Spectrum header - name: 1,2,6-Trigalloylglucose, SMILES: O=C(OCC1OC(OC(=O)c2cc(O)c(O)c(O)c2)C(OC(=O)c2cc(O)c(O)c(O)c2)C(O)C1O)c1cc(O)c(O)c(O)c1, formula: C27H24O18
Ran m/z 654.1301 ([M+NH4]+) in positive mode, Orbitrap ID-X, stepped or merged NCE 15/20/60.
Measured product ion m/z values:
strong (>30%): 153.018 467.082
medium (5-30%): 79.018 143.034 237.040 297.061 449.071
weak (<5%): 125.023
